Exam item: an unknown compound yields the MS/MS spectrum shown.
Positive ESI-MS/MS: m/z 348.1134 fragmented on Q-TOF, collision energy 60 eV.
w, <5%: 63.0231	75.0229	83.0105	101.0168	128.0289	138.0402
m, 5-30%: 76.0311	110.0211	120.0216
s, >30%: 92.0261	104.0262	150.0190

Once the [M+H]+ adduct is accounted for, M = 348.1134 - 1.0073 = 347.1061 Da.
My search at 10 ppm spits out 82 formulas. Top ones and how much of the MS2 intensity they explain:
C12H18FN5O4S -0.7 ppm, 100%
C10H12F3N9O2 -1.4 ppm, 100%
C15H17N5O3S +2.6 ppm, 100%
Candidates C15H17N5O3S and C10H12F3N9O2 explain the spectrum equally; C15H17N5O3S is correct (+2.6 ppm, RDBE 10).
Subformula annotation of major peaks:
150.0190 C7H4NO3+, loss of C8H14N4S
76.0311 C6H4+, loss of C9H14N5O3S
Putative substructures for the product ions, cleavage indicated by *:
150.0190 *C(=O)c1ccc([N+](=O)[O-])cc1
76.0311 *c1ccc(*)cc1
All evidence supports C15H17N5O3S with the connectivity Cc1nsc(N2CCCN(C(=O)c3ccc([N+](=O)[O-])cc3)CC2)n1.
